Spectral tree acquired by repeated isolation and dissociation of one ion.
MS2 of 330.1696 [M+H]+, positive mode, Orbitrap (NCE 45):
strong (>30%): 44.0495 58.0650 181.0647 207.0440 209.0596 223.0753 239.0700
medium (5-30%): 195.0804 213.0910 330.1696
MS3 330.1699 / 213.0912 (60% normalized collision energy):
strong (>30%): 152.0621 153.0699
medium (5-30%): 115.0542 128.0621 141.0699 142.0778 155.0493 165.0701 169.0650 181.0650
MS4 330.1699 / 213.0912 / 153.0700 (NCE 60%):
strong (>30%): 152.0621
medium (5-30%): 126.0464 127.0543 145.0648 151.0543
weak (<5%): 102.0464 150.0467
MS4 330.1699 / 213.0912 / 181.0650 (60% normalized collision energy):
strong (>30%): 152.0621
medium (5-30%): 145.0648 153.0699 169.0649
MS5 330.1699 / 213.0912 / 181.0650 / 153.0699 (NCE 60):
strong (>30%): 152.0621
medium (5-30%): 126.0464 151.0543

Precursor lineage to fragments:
C19H24NO4+, minus C5H11NO2 gives C14H13O2+, minus C2H4O2 gives C12H9+
C19H24NO4+, minus C5H11NO2 gives C14H13O2+, minus CH4O gives C13H9O+, minus CO gives C12H9+
1. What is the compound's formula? C19H23NO4
2. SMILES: COC1=CC2C3Cc4ccc(OC)c(O)c4C2(CCN3C)CC1=O
3. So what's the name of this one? Sinomenine
4. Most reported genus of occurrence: Sinomenium
